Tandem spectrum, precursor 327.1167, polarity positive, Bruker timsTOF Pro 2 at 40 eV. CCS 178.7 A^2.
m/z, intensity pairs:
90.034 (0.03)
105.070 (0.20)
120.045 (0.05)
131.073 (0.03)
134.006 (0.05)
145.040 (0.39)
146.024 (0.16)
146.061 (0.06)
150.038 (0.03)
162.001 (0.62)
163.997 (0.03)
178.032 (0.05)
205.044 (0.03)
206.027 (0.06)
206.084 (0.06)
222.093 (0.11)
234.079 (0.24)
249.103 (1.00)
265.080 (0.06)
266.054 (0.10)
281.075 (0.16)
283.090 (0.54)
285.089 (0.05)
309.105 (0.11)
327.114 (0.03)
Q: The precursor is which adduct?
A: [M+H]+
Q: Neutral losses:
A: H2O (water) to 309.105
Q: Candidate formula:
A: C18H18N2O2S
Q: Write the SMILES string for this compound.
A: Cc1cc(C)cc(-n2c(SCCO)nc3ccccc3c2=O)c1
